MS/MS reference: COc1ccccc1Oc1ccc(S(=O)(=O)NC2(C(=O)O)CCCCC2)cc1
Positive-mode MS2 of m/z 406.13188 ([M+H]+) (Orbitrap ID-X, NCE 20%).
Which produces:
MZ Abundance Ion
98.09589 100.0 C6H12N+
199.07483 2.3 C13H11O2+
263.03699 18.8 C13H11O4S+
328.14780 2.1
360.12610 32.9 C19H22NO4S+
